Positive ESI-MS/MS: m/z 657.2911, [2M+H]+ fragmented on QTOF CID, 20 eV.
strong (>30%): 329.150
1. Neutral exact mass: 328.1423
2. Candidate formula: C18H20N2O4
3. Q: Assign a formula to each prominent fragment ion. 329.150 C18H21N2O4+
